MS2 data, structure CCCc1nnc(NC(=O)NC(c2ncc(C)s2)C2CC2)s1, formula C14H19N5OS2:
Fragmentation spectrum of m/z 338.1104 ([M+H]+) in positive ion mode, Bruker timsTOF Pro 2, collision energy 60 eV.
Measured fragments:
# High, 30-100%
137.0297 [C7H7NS+],150.0375 [C8H8NS+],152.0534 [C8H10NS+]
# Mid, 5-30%
69.0083,73.0109,100.9803,112.0217 [C5H6NS+],113.0298 [C5H7NS+],119.0735,127.0323 [C5H7N2S+],136.0218 [C7H6NS+],170.0382 [C6H8N3OS+]
# Low, 0-5%
70.0644 [C4H8N+],75.0008,80.0492 [C5H6N+],91.0541,104.0494,118.0646,139.0273,144.0583 [C5H10N3S+]
CCS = 182.0
